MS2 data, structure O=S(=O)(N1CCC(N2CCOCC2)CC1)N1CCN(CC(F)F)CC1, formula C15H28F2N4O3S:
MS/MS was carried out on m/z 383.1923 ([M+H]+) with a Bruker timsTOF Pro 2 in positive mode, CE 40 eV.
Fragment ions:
strong (>30%): 149.0891 213.0508 233.0959
medium (5-30%): 84.0443 147.0735 169.1342 179.0489 215.0465 235.0935
weak (<5%): 82.0648 84.0807 86.0600 88.0759 100.0760 106.0465 120.0619 126.0911 146.0278 148.0427 191.0488
Ion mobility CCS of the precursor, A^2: 185.6
